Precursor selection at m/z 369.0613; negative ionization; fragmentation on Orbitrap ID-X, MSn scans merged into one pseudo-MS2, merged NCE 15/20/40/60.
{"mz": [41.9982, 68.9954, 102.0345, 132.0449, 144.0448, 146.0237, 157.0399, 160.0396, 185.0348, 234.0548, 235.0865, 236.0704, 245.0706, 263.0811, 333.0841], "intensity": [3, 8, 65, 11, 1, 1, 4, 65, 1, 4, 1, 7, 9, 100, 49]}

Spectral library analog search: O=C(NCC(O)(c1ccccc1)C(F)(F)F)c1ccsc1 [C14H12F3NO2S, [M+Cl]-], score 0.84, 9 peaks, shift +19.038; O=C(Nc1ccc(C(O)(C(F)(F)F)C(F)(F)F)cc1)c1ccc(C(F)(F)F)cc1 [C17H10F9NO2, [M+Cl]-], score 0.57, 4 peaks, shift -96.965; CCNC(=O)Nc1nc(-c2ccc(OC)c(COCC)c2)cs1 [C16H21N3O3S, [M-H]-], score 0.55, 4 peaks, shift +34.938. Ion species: [M+Cl]-. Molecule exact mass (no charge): 334.0929. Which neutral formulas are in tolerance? C9H17F3N4O4S (-1.1 ppm), C8H20Cl2N6O4 (-1.2 ppm), C16H24Cl2OS (-1.8 ppm), C17H13F3N2O2 (-3.0 ppm); 45 CHNOPSFCl formulas within 5 ppm. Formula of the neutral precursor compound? C17H13F3N2O2. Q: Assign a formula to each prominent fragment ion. 333.0841 C17H12F3N2O2-, 245.0706 C16H9N2O-, 160.0396 C9H6NO2-, 157.0399 C9H5N2O-, 132.0449 C8H6NO-, 102.0345 C7H4N-, 68.9954 CF3-. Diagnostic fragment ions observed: 41.9982 = cyanate. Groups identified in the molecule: amide, alcohol, nitrile, benzene ring, trifluoromethyl. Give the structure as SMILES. N#Cc1cccc(C(=O)NCC(O)(c2ccccc2)C(F)(F)F)c1.
